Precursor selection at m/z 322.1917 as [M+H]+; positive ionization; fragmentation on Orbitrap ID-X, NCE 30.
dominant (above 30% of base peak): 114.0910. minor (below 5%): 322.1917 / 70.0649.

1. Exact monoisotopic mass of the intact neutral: 321.1841
2. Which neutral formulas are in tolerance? C12H25ClFN7 (+0.1 ppm), C20H23N3O (+1.0 ppm), C17H24FN3O2 (-2.6 ppm); 9 CHNOPSFCl formulas within 5 ppm
3. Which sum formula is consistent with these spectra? C20H23N3O
4. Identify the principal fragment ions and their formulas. 114.0910 C6H12NO+
5. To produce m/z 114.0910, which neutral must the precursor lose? C14H12N2
6. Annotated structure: c1ccc(Cc2nc3ccccc3n2CCN2CCOCC2)cc1
